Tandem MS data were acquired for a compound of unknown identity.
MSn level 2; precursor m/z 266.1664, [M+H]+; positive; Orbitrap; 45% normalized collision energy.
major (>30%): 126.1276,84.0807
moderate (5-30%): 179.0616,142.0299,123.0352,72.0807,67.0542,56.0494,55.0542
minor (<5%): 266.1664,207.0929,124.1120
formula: C14H20FN3O
smiles: CC(C)N1CCC(NC(=O)c2ccc(F)cn2)CC1
